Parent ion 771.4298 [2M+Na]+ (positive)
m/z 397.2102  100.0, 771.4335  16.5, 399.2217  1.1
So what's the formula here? C21H30N2O4
Which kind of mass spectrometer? Bruker timsTOF Pro 2
Collision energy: 20 eV
CCS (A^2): 267.2
